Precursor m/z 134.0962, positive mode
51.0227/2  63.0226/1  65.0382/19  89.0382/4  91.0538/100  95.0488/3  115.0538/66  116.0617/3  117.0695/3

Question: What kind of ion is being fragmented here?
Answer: [M+H]+
Question: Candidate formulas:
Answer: C9H11N (-1.7 ppm)
Question: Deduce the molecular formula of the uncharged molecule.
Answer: C9H11N
Question: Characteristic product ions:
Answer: 91.0538 = benzyl/tropylium
Question: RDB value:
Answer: 5
Question: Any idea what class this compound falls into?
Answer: Amines
Question: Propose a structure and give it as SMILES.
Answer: c1cccc(C2CC2N)c1
Question: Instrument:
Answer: Orbitrap ID-X
Question: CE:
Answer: NCE 60%
